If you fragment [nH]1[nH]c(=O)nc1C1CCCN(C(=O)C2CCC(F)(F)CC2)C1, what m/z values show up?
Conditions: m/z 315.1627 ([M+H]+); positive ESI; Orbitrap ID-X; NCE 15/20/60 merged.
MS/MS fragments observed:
strong (>30%): 99.060 140.082 169.108 295.156 315.163
medium (5-30%): 79.054
weak (<5%): 95.049 98.035
